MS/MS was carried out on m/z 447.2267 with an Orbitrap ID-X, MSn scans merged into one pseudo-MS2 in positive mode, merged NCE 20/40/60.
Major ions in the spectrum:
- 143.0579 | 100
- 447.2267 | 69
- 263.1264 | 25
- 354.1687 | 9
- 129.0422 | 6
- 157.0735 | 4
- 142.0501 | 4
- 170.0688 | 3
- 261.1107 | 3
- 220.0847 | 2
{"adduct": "[M+Na]+", "neutral_mass": "424.2375", "candidate_formulas": "C26H28N6 (-0.2 ppm), C21H38ClFO5 (-4.0 ppm), C20H38F2N2OS2 (-4.4 ppm), C13H32F4N8OS (+4.4 ppm), C22H36N2O4S (-4.9 ppm); 40 CHNOPSFCl formulas within 5 ppm", "formula": "C26H28N6", "groups": "tertiary amine; pyridine", "smiles": "c1ccc(CN(CCN(Cc2ccccn2)Cc2ccccn2)Cc2ccccn2)nc1", "name": "TPEN"}
